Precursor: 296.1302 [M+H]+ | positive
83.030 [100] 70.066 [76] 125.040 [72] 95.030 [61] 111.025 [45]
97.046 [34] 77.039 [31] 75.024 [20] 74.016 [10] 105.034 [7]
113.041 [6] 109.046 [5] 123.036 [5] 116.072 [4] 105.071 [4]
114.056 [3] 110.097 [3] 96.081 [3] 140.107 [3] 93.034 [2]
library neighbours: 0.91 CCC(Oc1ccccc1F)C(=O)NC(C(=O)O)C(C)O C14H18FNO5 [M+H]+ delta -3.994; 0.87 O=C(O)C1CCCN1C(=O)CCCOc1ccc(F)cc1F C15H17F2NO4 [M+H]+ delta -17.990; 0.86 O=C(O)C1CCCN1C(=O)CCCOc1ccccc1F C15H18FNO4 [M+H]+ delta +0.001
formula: C15H18FNO4
fragments: 125.040 C7H6FO+; 113.041 C6H6FO+; 111.025 C6H4FO+; 109.046 C7H6F+; 97.046 C6H6F+; 95.030 C6H4F+; 83.030 C5H4F+; 70.066 C4H8N+
diagnostic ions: 109.046 = fluorobenzyl; 70.066 = pyrrolinium (proline/pyrrolidine immonium)
groups: carboxylic acid, amide, benzene ring, pyrrolidine, aryl fluoride
smiles: CCC(Oc1ccccc1F)C(=O)N1CCCC1C(=O)O
instrument: Bruker timsTOF Pro 2
collision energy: 60 eV
